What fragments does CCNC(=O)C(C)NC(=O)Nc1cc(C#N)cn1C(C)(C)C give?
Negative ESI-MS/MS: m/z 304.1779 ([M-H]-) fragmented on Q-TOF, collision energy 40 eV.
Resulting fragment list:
- tall [>30%]: 106.041 [C5H4N3-], 115.088 [C5H11N2O-], 141.067 [C6H9N2O2-]
- medium [5-30%]: 126.043
- short [<5%]: 98.060 [C5H8NO-], 105.034
Collision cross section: 180.3
